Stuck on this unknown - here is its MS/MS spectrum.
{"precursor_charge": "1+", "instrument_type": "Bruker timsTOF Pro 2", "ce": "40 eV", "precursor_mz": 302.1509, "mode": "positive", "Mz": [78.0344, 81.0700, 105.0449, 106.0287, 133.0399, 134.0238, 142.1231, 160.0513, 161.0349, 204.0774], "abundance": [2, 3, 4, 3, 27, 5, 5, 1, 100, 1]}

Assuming [M+H]+, subtracting the adduct gives 302.1509 - 1.0073 = 301.1436 Da for the neutral.
With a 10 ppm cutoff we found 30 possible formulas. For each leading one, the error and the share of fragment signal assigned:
C16H19N3O3 +3.3 ppm, 98%
C10H20N7O2P +6.7 ppm, 33%
C9H16FN9O2 +8.4 ppm, 32%
Of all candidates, C16H19N3O3 explains the product ions best (+3.3 ppm, RDBE 9).
Working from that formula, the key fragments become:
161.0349 C8H5N2O2+, loss of C8H15NO
142.1231 C8H16NO+, loss of C8H4N2O2
133.0399 C7H5N2O+, loss of C9H15NO2
105.0449 C6H5N2+, loss of C10H15NO3
Here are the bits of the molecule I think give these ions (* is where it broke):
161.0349 *C(=O)c1cc(-c2ccoc2)n[nH]1
142.1231 *N1CCOCC1C1CCC1
133.0399 *c1cc(-c2ccoc2)n[nH]1
This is 3-cyclobutyl-4-[3-(furan-3-yl)-1H-pyrazole-5-carbonyl]morpholine (C16H19N3O3): c1(C(=O)N2CCOCC2C2CCC2)cc(-c2ccoc2)n[nH]1
